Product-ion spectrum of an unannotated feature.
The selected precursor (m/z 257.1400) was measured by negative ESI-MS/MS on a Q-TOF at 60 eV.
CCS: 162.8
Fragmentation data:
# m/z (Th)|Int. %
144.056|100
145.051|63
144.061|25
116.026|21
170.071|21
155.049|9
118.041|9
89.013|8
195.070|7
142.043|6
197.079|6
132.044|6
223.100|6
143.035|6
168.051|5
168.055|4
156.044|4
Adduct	[M-H]-
Neutral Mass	258.1481
Precursor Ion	C14H17N4O-
Formula	C14H18N4O
Rdbe	8
Groups	methoxy, pyridine
Smiles	COC1CCCCC1Nc1ccc2nccnc2n1
